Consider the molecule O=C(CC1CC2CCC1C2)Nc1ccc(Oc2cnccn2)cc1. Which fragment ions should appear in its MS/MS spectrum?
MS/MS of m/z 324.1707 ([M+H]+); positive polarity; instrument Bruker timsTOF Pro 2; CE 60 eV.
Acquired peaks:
strong [over 30%]: 93.058 | medium [5 to 30%]: 65.039 67.055 77.039 79.055 81.071 91.055 92.050 95.086 109.102 116.050 131.061 143.061 160.087 | weak [up to 5%]: 158.071
CCS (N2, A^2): 188.9
